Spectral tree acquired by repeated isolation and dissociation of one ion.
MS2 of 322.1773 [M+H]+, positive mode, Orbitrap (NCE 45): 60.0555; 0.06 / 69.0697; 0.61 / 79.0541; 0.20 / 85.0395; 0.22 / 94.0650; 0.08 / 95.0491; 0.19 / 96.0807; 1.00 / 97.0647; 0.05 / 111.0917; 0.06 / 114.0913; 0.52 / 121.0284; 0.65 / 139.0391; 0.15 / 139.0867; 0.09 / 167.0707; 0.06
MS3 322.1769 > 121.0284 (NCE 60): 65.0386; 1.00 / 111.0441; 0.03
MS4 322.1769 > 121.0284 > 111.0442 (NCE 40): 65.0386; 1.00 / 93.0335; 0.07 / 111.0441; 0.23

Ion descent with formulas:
C16H24N3O4+ -(C9H19N3O2)-> C7H5O2+
formula	C16H23N3O4
name	gabexate
smiles	O(CC)C(=O)c1ccc(OC(=O)CCCCCN=C(N)N)cc1
